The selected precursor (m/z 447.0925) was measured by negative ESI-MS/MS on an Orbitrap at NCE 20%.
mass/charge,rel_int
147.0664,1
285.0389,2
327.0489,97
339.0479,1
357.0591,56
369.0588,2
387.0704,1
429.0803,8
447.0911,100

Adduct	[M-H]-
Candidate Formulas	C13H25Cl2F3N2O7 (+1.5 ppm), C21H20O11 (-1.8 ppm), C17H16F4N4O6 (-1.8 ppm), C16H24Cl2F6O3 (-2.0 ppm); 176 CHNOPSFCl formulas within 5 ppm
Formula	C21H20O11
Fragments	429.0803 C21H17O10-, 357.0591 C18H13O8-, 327.0489 C17H11O7-
Rdbe	12
Name	Orientin
Smiles	O=c1cc(-c2ccc(O)c(O)c2)oc2c(C3OC(CO)C(O)C(O)C3O)c(O)cc(O)c12
Reported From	Passiflora incarnata, Vitex polygama and others
